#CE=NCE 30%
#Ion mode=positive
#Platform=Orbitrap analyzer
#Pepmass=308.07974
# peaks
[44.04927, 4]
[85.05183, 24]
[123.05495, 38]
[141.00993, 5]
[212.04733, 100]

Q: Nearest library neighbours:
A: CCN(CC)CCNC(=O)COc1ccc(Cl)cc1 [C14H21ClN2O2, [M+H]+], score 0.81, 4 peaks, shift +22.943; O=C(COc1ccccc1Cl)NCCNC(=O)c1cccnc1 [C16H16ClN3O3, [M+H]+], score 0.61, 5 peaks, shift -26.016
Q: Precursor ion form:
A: [M+H]+
Q: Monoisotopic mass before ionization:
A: 307.0724
Q: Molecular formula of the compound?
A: C14H14ClN3O3
Q: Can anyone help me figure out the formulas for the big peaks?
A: 212.04733 C10H11ClNO2+, 123.05495 C6H7N2O+, 85.05183 C4H7NO+
Q: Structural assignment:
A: O=C(COc1ccc(Cl)cc1)NCCn1ncccc1=O
